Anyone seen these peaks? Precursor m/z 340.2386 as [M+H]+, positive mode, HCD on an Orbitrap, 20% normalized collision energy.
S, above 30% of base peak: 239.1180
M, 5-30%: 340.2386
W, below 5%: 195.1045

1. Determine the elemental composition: C21H29N3O
2. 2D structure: CC(C)N(CCC(C(N)=O)(c1ccccc1)c1ccccn1)C(C)C
3. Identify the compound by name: disopyramide
